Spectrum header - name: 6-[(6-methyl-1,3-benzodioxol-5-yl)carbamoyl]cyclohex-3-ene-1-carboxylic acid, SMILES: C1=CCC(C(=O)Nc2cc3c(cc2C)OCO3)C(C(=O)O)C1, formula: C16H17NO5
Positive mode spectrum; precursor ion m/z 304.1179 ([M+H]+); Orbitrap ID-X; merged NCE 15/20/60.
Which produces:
79.0542 | 21; 81.0698 | 13; 94.0651 | 8; 97.0647 | 2; 107.0491 | 4;
122.0600 | 5; 124.0755 | 3; 150.0548 | 98; 152.0705 | 36; 153.0544 | 8;
178.0498 | 5; 228.1019 | 3; 258.1124 | 2; 286.1073 | 100; 304.1177 | 24
